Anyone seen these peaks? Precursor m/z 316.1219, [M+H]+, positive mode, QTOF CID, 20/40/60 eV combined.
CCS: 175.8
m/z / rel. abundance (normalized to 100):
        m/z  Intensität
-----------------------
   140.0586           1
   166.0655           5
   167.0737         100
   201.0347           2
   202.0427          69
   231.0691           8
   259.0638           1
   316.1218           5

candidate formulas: C17H18ClN3O (+2.5 ppm), C7H16ClF2N9O (+3.8 ppm), C10H20F2N3O4P (-4.2 ppm), C11H20ClF2N3O3 (-4.8 ppm); 42 CHNOPSFCl formulas within 10 ppm
formula: C17H18ClN3O
precursor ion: C17H19ClN3O+
fragments: 231.0691 C13H12ClN2+; 202.0427 C12H9ClN+; 167.0737 C12H9N+; 166.0655 C12H8N+
groups: amide, secondary amine, benzene ring, pyridine, aryl chloride
smiles: O=C(CNC(c1cccc(Cl)c1)c1ccccn1)NC1CC1
